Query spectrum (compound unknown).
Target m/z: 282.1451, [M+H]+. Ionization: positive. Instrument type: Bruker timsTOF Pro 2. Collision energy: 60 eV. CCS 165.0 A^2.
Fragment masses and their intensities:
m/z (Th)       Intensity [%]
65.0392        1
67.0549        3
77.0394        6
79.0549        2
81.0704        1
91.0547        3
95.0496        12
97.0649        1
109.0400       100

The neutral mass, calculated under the [M+H]+ assumption, is 282.1451 - 1.0073 = 281.1378 Da.
Taking C13H19N3O4 from the 16 candidates at 10 ppm (+1.0 ppm error, RDBE 6).
Taking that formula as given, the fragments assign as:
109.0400 C5H5N2O+, loss of C8H15NO3
95.0496 C6H7O+, loss of C7H13N3O3
91.0547 C7H7+, loss of C6H13N3O4
77.0394 C6H5+, loss of C7H15N3O4
Possible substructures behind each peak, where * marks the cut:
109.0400 *C(=O)c1ccn(C)n1
95.0496 *C(*)C1CCOCC1
Everything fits 3-[(1-methyl-1H-pyrazol-3-yl)formamido]-2-(oxan-4-yl)propanoic acid, C13H19N3O4, SMILES Cn1ccc(C(=O)NCC(C(=O)O)C2CCOCC2)n1.
Exact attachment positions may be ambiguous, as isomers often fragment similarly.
